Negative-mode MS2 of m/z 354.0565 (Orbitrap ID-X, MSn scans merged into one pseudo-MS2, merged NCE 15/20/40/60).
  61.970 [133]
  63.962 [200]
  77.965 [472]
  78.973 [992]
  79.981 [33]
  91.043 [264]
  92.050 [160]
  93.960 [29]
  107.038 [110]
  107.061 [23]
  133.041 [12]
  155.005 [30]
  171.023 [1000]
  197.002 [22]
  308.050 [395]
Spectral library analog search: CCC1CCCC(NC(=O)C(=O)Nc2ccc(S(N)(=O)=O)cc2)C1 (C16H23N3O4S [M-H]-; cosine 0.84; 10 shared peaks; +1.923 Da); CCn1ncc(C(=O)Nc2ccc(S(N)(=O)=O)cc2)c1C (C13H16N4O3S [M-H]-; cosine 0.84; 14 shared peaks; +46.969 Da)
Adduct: [M+HCOO]-
Formula: C13H12FN3O3S
Predicted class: Benzenesulfonamides
Structural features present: sulfonamide; urea; benzene ring; aryl fluoride
Molecular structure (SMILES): NS(=O)(=O)c1ccc(NC(=O)Nc2ccc(F)cc2)cc1
